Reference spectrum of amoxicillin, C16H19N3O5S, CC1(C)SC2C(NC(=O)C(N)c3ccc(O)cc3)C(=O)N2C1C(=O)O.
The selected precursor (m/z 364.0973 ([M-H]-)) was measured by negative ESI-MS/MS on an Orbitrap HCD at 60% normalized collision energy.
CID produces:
data <- data.frame(m_z = c(41.9981, 71.9907, 72.9987, 74.0064, 83.0245, 83.9908, 86.0064, 93.0340, 99.9858, 119.0496, 120.0449, 123.0446, 129.0122, 132.0211, 133.0289, 137.0060, 144.0450, 146.0609, 151.0214, 172.0396),
  int = c(32, 5, 13, 29, 33, 6, 9, 100, 10, 6, 13, 45, 28, 18, 35, 4, 4, 5, 5, 11))
